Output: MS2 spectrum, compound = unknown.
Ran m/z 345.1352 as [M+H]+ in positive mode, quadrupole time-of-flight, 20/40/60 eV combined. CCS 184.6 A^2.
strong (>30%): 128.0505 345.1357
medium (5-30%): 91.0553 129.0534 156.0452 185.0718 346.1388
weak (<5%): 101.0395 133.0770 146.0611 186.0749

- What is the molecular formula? C20H16N4O2
- Output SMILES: O=C(NCc1nc(Cc2ccccc2)no1)c1ccc2ccccc2n1
- Structure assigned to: N-[(3-benzyl-1,2,4-oxadiazol-5-yl)methyl]quinoline-2-carboxamide
